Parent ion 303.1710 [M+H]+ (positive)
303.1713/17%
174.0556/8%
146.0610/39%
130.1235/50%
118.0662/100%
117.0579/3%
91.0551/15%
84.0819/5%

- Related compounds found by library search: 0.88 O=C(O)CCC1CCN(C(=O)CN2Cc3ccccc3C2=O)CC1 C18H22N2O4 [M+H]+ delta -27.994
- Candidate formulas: C12H25F3N2OS (-0.8 ppm), C17H22N2O3 (+2.3 ppm), C11H23N6O2P (+5.7 ppm); 21 CHNOPSFCl formulas within 10 ppm
- Composition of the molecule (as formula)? C17H22N2O3
- Assign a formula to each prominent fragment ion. 146.0610 C9H8NO+, 130.1235 C7H16NO+, 118.0662 C8H8N+
- Resolved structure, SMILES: CCOCC1CCN(C(=O)CN2C(=O)Cc3ccccc32)C1
- Which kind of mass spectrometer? Bruker timsTOF Pro 2
- Which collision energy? 20/40/60 eV combined
- CCS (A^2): 169.8
